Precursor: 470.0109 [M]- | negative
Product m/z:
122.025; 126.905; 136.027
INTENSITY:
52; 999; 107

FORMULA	C19H13IN5O2+
FRAGMENTS	126.905 I-, 122.025 C6H4NO2-
CLASS	Organoheterocyclic compounds > Azoles > Tetrazoles
NAME	Iodonitrotetrazolium
SMILES	O=[N+]([O-])c1ccc(-[n+]2nc(-c3ccccc3)nn2-c2ccc(I)cc2)cc1
INSTRUMENT	Orbitrap ID-X
COLLISION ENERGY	NCE 60%
